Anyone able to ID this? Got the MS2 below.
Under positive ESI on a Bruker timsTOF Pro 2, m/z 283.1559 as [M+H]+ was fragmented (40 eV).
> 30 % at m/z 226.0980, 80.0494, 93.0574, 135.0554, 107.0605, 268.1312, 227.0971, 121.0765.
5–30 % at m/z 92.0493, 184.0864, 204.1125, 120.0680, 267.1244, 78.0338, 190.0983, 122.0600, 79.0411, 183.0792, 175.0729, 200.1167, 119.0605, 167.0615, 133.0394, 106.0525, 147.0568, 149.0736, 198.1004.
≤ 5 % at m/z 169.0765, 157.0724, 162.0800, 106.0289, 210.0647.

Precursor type [M+H]+; M(neutral) = 283.1559 - 1.0073 = 282.1486 Da.
formula_candidates=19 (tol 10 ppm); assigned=C16H18N4O; error=+2.0 ppm; rdbe=10
The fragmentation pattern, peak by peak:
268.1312 C15H16N4O+, loss of a methyl radical (CH3)
226.0980 C13H12N3O+, loss of C3H7N
135.0554 C7H7N2O+, loss of C9H12N2
121.0765 C7H9N2+, loss of C9H10N2O
107.0605 C6H7N2+, loss of C10H12N2O
93.0574 C6H7N+, loss of C10H12N3O
80.0494 C5H6N+, loss of C11H13N3O
Assigned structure C=CCNC(=O)c1ccc(N(C)Cc2ccncc2)nc1; molecular formula C16H18N4O.
